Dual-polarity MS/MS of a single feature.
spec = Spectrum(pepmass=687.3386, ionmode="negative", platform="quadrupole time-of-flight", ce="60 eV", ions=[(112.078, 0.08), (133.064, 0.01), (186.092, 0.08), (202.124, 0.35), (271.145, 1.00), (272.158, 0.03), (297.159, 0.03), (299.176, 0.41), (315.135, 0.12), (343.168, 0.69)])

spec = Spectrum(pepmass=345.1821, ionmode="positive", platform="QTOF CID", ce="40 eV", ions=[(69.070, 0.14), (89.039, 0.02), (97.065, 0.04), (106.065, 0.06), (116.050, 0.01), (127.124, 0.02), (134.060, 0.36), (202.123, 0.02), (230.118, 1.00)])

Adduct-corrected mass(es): 344.1729 from 687.3386 as [2M-H]-, 344.1748 from 345.1821 as [M+H]+.
1. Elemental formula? C19H24N2O4
2. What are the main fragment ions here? from the [M+H]+ precursor, 230.118 C14H16NO2+, 134.060 C8H8NO+, 106.065 C7H8N+, 97.065 C6H9O+, 69.070 C5H9+
3. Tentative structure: C(=O)(O)C1(NC(=O)c2ccc(CNC(=O)C3CCCC3)cc2)CCC1
